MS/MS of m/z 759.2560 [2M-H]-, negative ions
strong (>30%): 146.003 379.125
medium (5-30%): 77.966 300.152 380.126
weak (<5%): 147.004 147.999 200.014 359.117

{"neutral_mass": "380.1318", "formula": "C17H21FN4O3S", "smiles": "NS(=O)(=O)c1cnn(CCC(=O)NC(c2ccc(F)cc2)C2CCC2)c1", "name": "N-[cyclobutyl(4-fluorophenyl)methyl]-3-(4-sulfamoyl-1H-pyrazol-1-yl)propanamide", "instrument": "Bruker timsTOF Pro 2", "collision_energy": "60 eV", "ccs": "257.7"}
